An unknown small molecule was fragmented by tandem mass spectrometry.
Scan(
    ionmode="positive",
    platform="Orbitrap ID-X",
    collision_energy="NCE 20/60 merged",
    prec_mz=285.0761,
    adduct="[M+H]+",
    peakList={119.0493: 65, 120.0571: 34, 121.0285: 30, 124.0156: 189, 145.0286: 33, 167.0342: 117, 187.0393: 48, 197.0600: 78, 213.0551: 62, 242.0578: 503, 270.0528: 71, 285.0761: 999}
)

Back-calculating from [M+H]+, 285.0761 - 1.0073 yields a neutral mass of 284.0688 Da.
Filtering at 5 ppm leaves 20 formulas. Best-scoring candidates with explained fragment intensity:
C7H14FN4O5P +0.8 ppm, 98%
C16H12O5 +1.2 ppm, 100%
C14H14F2O2S +2.0 ppm, 94%
C11H13ClN4O3 +4.2 ppm, 90%
C10H13N4O4P +4.9 ppm, 94%
C16H12O5 explains the most fragment signal, so it is taken as the formula (+1.2 ppm, 11 rings plus double bonds).
Which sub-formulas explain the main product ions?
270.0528 C15H10O5+, loss of a methyl radical (CH3)
242.0578 C14H10O4+, loss of C2H3O
145.0286 C9H5O2+, loss of C7H8O3
119.0493 C8H7O+, loss of C8H6O4
Annotated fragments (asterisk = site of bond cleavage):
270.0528 *Oc1cc(O)c2c(=O)cc(-c3ccc(O)cc3)oc2c1
So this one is Genkwanin, C16H12O5, with SMILES c12c(O)cc(OC)cc1oc(-c1ccc(O)cc1)cc2=O.
Classification: O-methylated flavonoids
What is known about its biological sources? Salvia rosmarinus, Daphne genkwa, Salvia yosgadensis and 89 more
